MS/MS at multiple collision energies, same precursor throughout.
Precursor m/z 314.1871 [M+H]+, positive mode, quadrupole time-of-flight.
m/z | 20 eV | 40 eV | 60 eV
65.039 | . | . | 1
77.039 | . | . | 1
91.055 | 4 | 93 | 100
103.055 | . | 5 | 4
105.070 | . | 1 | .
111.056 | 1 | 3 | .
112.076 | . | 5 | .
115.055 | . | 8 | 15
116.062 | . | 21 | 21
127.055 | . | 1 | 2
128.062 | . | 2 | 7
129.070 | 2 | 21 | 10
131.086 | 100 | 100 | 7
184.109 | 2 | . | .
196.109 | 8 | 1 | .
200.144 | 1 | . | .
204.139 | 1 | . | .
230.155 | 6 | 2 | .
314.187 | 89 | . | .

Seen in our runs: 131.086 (C10H11+) tops the low-energy scan, 91.055 (C7H7+) tops the high-energy scan.
Annotate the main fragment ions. 131.086 C10H11+; 129.070 C10H9+; 116.062 C9H8+; 115.055 C9H7+; 91.055 C7H7+
Candidate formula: C18H23N3O2
Deduced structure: Cc1nnc(C2CN(CCC=Cc3ccccc3)CC(C)O2)o1
